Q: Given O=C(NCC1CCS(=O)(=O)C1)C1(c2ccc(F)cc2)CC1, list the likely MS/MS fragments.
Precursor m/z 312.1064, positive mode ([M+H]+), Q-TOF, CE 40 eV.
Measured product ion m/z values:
109.045 6 C7H6F+
115.055 22 C9H7+
133.045 10 C9H6F+
135.061 100 C9H8F+
CCS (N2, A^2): 170.3
